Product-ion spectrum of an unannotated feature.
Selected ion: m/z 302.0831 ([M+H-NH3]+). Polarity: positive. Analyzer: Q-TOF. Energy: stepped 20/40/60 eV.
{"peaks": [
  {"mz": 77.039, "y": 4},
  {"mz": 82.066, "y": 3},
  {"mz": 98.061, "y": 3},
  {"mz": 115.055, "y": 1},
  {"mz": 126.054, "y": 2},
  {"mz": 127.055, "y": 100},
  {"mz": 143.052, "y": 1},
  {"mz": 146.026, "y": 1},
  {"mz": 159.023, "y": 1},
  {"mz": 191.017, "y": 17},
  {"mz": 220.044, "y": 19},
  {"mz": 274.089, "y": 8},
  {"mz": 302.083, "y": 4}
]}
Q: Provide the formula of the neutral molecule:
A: C16H18N2O3S
Q: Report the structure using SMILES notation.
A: NC(=O)C1CCN(S(=O)(=O)c2cccc3ccccc23)CC1
